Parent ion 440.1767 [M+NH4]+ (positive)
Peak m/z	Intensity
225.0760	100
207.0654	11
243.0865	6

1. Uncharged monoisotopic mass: 422.1424
2. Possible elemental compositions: C10H25F2N8O4PS (+0.9 ppm), C17H26O12 (+1.1 ppm), C14H26F4N4O2S2 (-1.1 ppm), C16H30ClF3N2OS2 (-2.7 ppm), C15H31FO8S2 (-3.7 ppm); 105 CHNOPSFCl formulas within 5 ppm
3. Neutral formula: C17H26O12
4. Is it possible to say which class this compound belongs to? Terpene glycosides
5. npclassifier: Terpenoids; Monoterpenoids
6. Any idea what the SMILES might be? COC(=O)C1=COC(OC2OC(CO)C(O)C(O)C2O)C2C1(O)CC(O)C2(C)O
7. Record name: Lamiide
8. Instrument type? Orbitrap ID-X
9. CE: NCE 15
